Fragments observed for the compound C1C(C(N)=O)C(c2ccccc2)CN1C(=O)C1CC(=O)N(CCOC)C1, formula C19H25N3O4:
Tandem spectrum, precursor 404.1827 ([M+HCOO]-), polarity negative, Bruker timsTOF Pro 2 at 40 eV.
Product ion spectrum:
mz,intensity
82.0286,32
98.0241,788
108.0447,41
110.0224,24
127.0510,30
160.0764,991
168.0662,43
185.0930,999
189.1031,34
